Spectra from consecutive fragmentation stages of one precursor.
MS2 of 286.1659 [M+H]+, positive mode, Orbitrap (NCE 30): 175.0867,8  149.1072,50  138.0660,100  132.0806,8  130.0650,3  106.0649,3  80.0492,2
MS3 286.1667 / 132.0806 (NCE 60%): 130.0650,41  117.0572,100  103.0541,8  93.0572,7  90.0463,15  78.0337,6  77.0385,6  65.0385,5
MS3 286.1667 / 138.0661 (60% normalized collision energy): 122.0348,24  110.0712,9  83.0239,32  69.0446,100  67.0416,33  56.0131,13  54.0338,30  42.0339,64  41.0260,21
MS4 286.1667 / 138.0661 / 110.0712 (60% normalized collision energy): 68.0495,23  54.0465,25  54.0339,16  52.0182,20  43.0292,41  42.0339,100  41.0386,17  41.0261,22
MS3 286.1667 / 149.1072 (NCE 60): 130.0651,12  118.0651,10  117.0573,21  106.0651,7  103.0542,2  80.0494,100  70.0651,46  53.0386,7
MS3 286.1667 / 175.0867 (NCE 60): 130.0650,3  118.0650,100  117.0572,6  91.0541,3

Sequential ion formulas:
C15H20N5O+, minus C6H10N4O gives C9H10N+
C15H20N5O+, minus C9H12N2 gives C6H8N3O+, minus CO gives C5H8N3+
C15H20N5O+, minus C6H7N3O gives C9H13N2+
C15H20N5O+, minus C5H9N3 gives C10H11N2O+
{"formula": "C15H19N5O", "smiles": "C(=O)(Nc1cc(C)nn1C)N1CCCC1c1cccnc1"}
